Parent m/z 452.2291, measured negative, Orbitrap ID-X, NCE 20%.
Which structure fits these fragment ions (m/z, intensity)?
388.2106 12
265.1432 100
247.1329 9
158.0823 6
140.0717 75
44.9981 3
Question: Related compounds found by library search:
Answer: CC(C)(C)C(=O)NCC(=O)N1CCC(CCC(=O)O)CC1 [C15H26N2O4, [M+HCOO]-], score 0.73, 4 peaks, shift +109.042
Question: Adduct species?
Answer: [M+HCOO]-
Question: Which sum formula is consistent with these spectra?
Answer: C22H33NO6
Question: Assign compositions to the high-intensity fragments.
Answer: 247.1329 C15H19O3-, 158.0823 C7H12NO3-, 140.0717 C7H10NO2-
Question: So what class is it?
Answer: Organoheterocyclic compounds > Naphthofurans
Question: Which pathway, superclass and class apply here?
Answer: Terpenoids; Sesquiterpenoids; Drimane sesquiterpenoids
Question: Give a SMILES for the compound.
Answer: O=C(C)NC(C(=O)OC1CCC(C)(C)C2CC=C3C(=O)OCC3(O)C12C)C(C)C
Question: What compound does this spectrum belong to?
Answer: Berkedrimane B
